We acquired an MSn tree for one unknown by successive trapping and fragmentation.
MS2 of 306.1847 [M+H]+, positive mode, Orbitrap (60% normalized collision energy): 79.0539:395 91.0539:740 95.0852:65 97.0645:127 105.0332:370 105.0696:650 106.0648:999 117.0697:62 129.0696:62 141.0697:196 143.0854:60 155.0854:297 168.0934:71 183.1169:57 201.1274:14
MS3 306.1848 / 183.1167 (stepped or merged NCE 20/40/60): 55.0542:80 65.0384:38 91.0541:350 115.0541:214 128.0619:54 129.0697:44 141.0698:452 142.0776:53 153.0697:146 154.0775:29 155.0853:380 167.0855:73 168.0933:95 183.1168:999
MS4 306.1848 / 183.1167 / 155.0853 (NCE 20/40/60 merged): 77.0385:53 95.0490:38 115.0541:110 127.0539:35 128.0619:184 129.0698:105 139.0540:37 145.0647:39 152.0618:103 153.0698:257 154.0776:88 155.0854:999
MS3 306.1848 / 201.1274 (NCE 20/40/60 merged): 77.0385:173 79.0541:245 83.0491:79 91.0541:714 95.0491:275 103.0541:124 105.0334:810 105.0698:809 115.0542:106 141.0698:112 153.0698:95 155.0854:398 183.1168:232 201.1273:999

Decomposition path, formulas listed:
C21H24NO+, minus C7H9NO gives C14H15+, minus C2H4 gives C12H11+
C21H24NO+, minus C7H7N gives C14H17O+
1. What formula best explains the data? C21H23NO
2. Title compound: 7a-methyl-1,3-diphenyloctahydro-4H-isoindol-4-one
3. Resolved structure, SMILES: c1(C2NC(c3ccccc3)C3C(=O)CCCC23C)ccccc1
